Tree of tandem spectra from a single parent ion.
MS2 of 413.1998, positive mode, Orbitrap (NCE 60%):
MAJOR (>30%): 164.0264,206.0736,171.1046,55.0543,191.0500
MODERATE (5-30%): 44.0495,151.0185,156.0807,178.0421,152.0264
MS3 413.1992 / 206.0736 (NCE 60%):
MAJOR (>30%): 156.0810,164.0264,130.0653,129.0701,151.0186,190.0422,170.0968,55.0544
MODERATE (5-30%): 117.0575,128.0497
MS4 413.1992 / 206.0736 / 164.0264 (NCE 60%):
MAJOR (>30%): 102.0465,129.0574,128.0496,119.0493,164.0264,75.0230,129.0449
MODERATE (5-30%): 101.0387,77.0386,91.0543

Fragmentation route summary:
C24H30ClN2O2+, minus C12H17NO2 gives C12H13ClN+, minus C3H6 gives C9H7ClN+
Q: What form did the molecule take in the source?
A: [M+H]+
Q: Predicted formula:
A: C24H29ClN2O2
Q: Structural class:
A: Indoles
Q: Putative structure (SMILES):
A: CC(C)(Cc1c[nH]c2ccc(Cl)cc12)NCCOc1ccccc1OCC1CC1
